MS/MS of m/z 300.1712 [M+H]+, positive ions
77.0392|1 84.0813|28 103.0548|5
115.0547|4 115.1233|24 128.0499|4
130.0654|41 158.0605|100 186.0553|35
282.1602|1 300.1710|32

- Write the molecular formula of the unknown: C17H21N3O2
- Interpreted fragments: 186.0553 C11H8NO2+; 158.0605 C10H8NO+; 130.0654 C9H8N+; 115.1233 C6H15N2+; 84.0813 C5H10N+
- The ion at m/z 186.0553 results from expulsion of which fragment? C6H14N2
- Characteristic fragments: 84.0813 = tetrahydropyridinium (piperidine type)
- Functional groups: amide; secondary amine; benzene ring; pyridine; piperidine
- Exam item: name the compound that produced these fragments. 3-{2-[3-(methylamino)piperidin-1-yl]-2-oxoethyl}-1,2-dihydroquinolin-2-one
- Which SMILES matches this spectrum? [nH]1c(=O)c(CC(=O)N2CCCC(NC)C2)cc2ccccc12
- Instrument: Bruker timsTOF Pro 2
- Energy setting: stepped 20/40/60 eV
- CCS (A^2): 169.3
